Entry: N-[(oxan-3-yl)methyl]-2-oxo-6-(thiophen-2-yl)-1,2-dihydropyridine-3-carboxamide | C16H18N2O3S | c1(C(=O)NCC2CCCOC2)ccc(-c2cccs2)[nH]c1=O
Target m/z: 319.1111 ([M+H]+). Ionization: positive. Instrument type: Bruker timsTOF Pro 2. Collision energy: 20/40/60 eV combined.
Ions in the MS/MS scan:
high: [204.012, 319.112]
mid: [120.008, 121.011, 133.011, 148.022, 203.027, 206.009]
Ion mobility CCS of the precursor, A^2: 174.5
